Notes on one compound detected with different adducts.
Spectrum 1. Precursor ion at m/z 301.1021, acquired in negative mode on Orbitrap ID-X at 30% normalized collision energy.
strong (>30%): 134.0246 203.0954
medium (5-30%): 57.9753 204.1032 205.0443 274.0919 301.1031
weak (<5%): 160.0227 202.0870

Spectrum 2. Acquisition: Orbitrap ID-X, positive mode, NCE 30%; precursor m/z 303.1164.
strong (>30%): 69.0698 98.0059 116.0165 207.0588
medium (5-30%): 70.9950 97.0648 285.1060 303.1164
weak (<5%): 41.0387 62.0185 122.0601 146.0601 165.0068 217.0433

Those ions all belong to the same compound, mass 302.1094 from 301.1021 as [M-H]-; 302.1091 from 303.1164 as [M+H]+.
Question: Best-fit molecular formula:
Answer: C16H18N2O2S
Question: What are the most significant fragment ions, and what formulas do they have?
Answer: from the [M-H]- precursor, 274.0919 C15H16NO2S-; 205.0443 C10H9N2OS-; 204.1032 C12H14NO2-; 203.0954 C12H13NO2-; 134.0246 C7H4NO2-
Question: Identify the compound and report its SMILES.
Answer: O=C(Nc1cccc(OCc2cscn2)c1)C1CCCC1
